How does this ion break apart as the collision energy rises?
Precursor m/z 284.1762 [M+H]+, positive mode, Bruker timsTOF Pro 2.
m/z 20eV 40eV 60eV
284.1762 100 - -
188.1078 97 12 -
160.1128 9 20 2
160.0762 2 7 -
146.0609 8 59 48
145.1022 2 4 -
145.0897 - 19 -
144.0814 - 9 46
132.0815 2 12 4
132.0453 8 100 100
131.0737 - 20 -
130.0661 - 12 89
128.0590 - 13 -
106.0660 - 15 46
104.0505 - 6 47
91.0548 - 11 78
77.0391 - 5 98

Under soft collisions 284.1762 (C17H22N3O+) leads; under hard collisions 132.0453 (C8H6NO+) leads.
Question: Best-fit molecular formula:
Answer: C17H21N3O
Question: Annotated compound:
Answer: N-{3-[(3,5-dimethyl-1H-pyrazol-1-yl)methyl]phenyl}-2-methylcyclopropane-1-carboxamide
Question: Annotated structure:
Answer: Cc1cc(C)n(Cc2cccc(NC(=O)C3CC3C)c2)n1
